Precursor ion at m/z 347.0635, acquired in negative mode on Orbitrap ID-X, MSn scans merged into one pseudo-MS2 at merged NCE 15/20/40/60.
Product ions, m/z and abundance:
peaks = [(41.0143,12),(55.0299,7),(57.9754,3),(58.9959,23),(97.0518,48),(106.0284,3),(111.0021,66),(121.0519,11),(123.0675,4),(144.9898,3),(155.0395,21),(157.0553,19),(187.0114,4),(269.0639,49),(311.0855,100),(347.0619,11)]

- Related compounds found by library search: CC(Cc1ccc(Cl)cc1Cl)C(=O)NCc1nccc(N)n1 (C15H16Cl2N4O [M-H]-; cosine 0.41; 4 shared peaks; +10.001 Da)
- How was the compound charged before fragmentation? [M+Cl]-
- So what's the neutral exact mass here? 312.0939
- What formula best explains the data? C10H16N8S2
- PRECURSOR_FORMULA: C10H16ClN8S2-
- Hydrogen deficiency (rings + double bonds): 7
- Translate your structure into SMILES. CN=C(NC#N)NCCSCc1csc(N=C(N)N)n1
- Assigned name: Tiotidine
